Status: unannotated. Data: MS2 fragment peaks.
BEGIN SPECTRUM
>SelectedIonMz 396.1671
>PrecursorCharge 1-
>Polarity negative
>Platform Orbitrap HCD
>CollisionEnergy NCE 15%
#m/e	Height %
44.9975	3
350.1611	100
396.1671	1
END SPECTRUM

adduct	[M+HCOO]-
formula	C19H21N5O2
smiles	O=C(NC1CC(Cn2cccn2)CC1O)c1cccc(-c2ccn[nH]2)c1
